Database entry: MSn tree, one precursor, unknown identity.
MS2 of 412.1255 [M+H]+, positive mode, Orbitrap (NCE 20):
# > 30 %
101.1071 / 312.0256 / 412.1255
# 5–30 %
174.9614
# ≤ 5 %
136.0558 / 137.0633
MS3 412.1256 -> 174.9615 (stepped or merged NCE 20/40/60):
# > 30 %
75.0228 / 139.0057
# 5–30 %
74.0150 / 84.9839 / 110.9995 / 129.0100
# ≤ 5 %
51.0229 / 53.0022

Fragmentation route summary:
C19H24ClFN3O2S+ -(C13H20FN3)-> C6H4ClO2S+
Q: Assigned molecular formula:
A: C19H23ClFN3O2S
Q: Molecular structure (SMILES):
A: CN1CCN(C(CNS(=O)(=O)c2ccc(Cl)cc2)c2ccc(F)cc2)CC1
